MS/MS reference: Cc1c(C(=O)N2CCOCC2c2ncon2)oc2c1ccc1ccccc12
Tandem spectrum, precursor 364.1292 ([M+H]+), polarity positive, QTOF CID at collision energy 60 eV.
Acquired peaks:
strong	152.063 [C12H8+], 153.070 [C12H9+]
medium	151.055 [C12H7+], 165.070 [C13H9+], 209.060 [C14H9O2+]
weak	127.055, 181.065 [C13H9O+]
